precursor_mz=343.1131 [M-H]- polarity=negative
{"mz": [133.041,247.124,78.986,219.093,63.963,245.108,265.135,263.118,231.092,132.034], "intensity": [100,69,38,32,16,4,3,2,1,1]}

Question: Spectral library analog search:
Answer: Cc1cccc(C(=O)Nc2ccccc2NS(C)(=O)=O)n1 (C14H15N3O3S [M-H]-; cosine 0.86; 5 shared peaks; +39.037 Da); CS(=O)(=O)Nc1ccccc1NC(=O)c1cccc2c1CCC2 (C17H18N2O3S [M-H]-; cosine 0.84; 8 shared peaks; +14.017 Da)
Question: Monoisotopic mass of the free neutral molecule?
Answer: 344.1195
Question: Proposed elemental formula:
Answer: C18H20N2O3S
Question: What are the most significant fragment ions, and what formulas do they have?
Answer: 247.124 C17H15N2-; 133.041 C7H5N2O-; 78.986 CH3O2S-
Question: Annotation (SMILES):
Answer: CS(=O)(=O)Nc1ccccc1NC(=O)c1ccc2c(c1)CCCC2
Question: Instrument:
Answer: Bruker timsTOF Pro 2
Question: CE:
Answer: 60 eV
Question: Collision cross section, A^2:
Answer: 187.2
